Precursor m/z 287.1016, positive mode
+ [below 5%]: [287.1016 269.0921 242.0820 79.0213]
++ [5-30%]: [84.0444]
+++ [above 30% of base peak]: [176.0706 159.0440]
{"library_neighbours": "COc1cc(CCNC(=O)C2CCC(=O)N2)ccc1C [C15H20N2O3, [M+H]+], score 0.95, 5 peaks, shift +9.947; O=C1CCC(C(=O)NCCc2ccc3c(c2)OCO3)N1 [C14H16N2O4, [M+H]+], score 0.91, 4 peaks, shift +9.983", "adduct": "[M+H]+", "formula": "C15H14N2O4", "smiles": "Cc1ccc2oc(C(=O)NC3CCC(=O)NC3=O)cc2c1", "instrument": "Orbitrap ID-X", "collision_energy": "20% (normalized)"}
